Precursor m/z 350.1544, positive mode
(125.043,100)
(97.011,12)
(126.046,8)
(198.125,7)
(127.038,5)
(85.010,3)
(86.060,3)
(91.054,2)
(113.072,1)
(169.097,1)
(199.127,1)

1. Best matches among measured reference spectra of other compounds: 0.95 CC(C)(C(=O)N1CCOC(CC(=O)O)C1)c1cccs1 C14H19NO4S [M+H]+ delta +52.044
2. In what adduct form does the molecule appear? [M+H]+
3. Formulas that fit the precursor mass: C17H20F5NO (+1.8 ppm), C17H23N3O3S (+3.2 ppm), C16H26Cl2FN3 (-4.7 ppm), C18H24NO4P (+8.1 ppm); 58 CHNOPSFCl formulas within 10 ppm
4. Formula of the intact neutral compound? C17H23N3O3S
5. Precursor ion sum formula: C17H24N3O3S+
6. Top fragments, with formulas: 198.125 C9H16N3O2+, 125.043 C7H9S+
7. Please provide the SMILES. CC(C)c1nnc(C2CN(C(=O)C(C)(C)c3cccs3)CCO2)o1
8. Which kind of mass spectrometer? Bruker timsTOF Pro 2
9. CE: 40 eV
10. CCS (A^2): 177.1
